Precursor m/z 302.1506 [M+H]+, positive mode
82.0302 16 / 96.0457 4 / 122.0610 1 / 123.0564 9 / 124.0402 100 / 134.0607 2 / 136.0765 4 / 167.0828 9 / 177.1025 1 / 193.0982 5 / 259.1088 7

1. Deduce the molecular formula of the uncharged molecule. C16H19N3O3
2. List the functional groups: amide; phenol; aniline nitrogen; benzene ring; piperazine
3. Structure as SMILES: Cc1nc(C(=O)N2CCN(c3cccc(O)c3)CC2)c(C)o1
4. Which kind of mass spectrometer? Bruker timsTOF Pro 2
5. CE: 40 eV
6. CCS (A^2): 176.4
